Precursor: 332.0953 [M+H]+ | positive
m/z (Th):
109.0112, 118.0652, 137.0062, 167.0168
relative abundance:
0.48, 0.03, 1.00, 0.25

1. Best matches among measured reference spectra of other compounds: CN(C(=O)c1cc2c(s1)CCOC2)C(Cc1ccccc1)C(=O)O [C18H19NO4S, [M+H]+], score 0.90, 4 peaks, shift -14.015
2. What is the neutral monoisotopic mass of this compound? 331.0878
3. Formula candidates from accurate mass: C17H17NO4S (+0.6 ppm), C15H19F2NOS2 (+1.2 ppm), C16H15FN3O2P (-1.7 ppm), C15H14FN5OS (-6.9 ppm), C9H14ClN9O3 (-8.4 ppm); 66 CHNOPSFCl formulas within 10 ppm
4. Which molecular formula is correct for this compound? C17H17NO4S
5. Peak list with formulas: 167.0168 C8H7O2S+, 137.0062 C7H5OS+, 118.0652 C8H8N+, 109.0112 C6H5S+
6. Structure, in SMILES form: O=C(O)CCc1ccc(NC(=O)c2cc3c(s2)CCOC3)cc1
7. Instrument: Bruker timsTOF Pro 2
8. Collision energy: 60 eV
9. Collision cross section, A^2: 183.7
